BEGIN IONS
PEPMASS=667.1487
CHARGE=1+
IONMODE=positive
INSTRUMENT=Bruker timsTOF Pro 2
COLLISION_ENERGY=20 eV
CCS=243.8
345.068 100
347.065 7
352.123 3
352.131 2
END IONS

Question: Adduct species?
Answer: [2M+Na]+
Question: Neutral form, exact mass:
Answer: 322.0787
Question: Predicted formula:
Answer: C15H15FN2O3S
